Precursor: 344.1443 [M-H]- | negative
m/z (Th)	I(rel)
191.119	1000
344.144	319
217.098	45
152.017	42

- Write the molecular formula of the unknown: C18H23N3O2S
- Best-matching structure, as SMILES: CCc1nc(CC(=O)Nc2ccccc2C(=O)NC(C)CC)cs1
- Instrument: Bruker timsTOF Pro 2
- Collision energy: 20 eV
- CCS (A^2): 186.7
